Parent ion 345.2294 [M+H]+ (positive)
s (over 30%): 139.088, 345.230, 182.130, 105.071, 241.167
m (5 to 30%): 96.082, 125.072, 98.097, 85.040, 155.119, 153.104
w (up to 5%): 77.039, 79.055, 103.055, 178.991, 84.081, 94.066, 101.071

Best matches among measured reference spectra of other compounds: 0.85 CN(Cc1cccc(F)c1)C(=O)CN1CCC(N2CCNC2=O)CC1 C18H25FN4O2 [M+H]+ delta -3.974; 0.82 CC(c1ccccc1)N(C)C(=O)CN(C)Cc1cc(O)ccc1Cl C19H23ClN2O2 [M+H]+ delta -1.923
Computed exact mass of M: 344.2212
Empirical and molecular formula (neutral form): C19H28N4O2
Which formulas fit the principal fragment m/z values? 182.130 C9H16N3O+, 139.088 C7H11N2O+, 105.071 C8H9+
Candidate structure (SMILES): CC(c1ccccc1)N(C)C(=O)CN1CCC(N2CCNC2=O)CC1
Instrument: Bruker timsTOF Pro 2
Collision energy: stepped 20/40/60 eV
Collision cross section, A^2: 187.3
